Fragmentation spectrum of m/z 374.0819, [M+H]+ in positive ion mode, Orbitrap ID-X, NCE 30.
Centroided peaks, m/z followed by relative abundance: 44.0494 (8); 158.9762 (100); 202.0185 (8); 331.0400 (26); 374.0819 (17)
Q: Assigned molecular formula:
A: C19H17Cl2N3O
Q: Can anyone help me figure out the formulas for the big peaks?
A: 331.0400 C17H13Cl2N2O+, 158.9762 C7H5Cl2+, 44.0494 C2H6N+
Q: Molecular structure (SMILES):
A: CN1CC(c2nc3ccccc3n2Cc2ccc(Cl)c(Cl)c2)CC1=O
